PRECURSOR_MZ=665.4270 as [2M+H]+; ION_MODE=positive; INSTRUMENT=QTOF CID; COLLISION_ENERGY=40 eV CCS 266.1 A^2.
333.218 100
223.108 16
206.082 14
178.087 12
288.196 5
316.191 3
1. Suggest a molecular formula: C19H28N2O3
2. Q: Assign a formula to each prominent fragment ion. 333.218 C19H29N2O3+; 223.108 C11H15N2O3+; 206.082 C11H12NO3+
3. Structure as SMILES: CN(C(=O)COc1ccc(CC(N)=O)cc1)C1CCCCCCC1
